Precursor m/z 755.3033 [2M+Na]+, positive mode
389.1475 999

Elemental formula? C21H22N2O4
Product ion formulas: 389.1475 C21H22N2NaO4+
Instrument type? Bruker timsTOF Pro 2
CE: 20 eV
Collision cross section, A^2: 262.2
